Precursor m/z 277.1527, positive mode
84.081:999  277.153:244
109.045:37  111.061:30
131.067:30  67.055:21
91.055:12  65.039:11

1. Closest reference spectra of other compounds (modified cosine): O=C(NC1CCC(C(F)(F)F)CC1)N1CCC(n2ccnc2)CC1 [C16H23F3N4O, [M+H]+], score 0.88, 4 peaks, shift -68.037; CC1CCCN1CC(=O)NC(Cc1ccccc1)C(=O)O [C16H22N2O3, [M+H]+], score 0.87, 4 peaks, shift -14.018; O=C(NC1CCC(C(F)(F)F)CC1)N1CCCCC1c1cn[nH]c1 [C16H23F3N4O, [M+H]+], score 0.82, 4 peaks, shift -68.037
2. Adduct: [M+H-H2O]+
3. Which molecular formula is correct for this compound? C13H21F3N2O2
4. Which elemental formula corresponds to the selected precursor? C13H20F3N2O+
5. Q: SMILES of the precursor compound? CC1(O)CC(NC(=O)NC(C2CCCC2)C(F)(F)F)C1
6. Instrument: Bruker timsTOF Pro 2
7. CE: 20/40/60 eV combined
8. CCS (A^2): 159.3
